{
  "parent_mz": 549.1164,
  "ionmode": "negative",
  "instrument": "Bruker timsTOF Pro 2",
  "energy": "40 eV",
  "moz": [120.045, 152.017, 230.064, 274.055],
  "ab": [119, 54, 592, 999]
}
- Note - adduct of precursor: [2M-H]-
- Elemental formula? C14H13NO3S
- SMILES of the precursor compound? O=C(O)c1cccc(C(=O)NCCc2ccsc2)c1
- What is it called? 3-{[2-(thiophen-3-yl)ethyl]carbamoyl}benzoic acid
